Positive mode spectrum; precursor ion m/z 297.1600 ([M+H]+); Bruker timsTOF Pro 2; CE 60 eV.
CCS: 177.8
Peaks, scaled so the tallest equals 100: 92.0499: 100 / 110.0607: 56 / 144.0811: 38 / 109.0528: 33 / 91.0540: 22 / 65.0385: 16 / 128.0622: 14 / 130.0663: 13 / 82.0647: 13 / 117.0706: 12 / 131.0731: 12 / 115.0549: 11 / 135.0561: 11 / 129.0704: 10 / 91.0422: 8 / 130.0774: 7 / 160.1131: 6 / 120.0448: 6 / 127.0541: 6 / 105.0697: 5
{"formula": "C18H20N2O2", "smiles": "Cc1cc(C(=O)N2Cc3ccccc3C(C)(C)C2)cc(O)n1"}
